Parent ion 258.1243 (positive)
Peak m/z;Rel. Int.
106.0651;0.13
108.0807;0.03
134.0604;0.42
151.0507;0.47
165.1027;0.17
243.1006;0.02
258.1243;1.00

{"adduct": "[M+H]+", "neutral_mass": "257.1164", "candidate_formulas": "C7H15N9S (-0.3 ppm), C8H21Cl2N5 (-1.5 ppm), C14H15N3O2 (+2.3 ppm), C9H21FNO4P (-8.6 ppm); 16 CHNOPSFCl formulas within 10 ppm", "formula": "C14H15N3O2", "fragments": "151.0507 C7H7N2O2+, 134.0604 C8H8NO+, 108.0807 C7H10N+, 106.0651 C7H8N+", "smiles": "COc1ncccc1NC(=O)c1cccn1C1CC1", "instrument": "Bruker timsTOF Pro 2", "collision_energy": "20 eV", "ccs": "162.8"}
